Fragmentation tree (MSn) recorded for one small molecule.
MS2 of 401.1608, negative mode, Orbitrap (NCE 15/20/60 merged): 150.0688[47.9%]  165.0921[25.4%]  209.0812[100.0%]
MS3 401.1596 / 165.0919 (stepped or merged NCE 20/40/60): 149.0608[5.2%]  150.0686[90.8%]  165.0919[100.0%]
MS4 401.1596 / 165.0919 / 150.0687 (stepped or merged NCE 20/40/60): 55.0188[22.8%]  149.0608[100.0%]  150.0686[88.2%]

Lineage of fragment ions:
C22H25O7-, minus C12H12O5 gives C10H13O2-, minus CH3 gives C9H10O2-
Fragmented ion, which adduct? [M-H]-. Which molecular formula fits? C22H26O7. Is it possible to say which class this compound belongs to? Phenylpropanoids and polyketides / Depsides and depsidones. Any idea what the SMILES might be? COc1c(C)c(O)c(C)c(C)c1C(=O)Oc1c(C)c(C)c(C(=O)O)c(OC)c1C.
